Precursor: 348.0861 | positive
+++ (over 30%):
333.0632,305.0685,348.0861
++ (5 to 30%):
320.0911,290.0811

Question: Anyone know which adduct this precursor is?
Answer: [M+H]+
Question: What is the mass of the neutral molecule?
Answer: 347.0794
Question: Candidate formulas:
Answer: C8H20Cl2N7O2P (-1.4 ppm), C20H13NO5 (-1.6 ppm), C11H18ClF3N3O2P (+3.2 ppm); 50 CHNOPSFCl formulas within 5 ppm
Question: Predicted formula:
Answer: C20H13NO5
Question: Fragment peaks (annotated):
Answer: 333.0632 C19H11NO5+, 320.0911 C19H14NO4+, 305.0685 C18H11NO4+, 290.0811 C18H12NO3+
Question: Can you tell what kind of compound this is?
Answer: Organoheterocyclic compounds > Quinolines and derivatives
Question: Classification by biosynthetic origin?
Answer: Alkaloids > Tyrosine alkaloids > Isoquinoline alkaloids
Question: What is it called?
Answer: Hydroxysanguinarine
Question: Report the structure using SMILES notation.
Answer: Cn1c(=O)c2c3c(ccc2c2ccc4cc5c(cc4c21)OCO5)OCO3
Question: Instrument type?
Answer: Orbitrap ID-X
Question: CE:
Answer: NCE 45
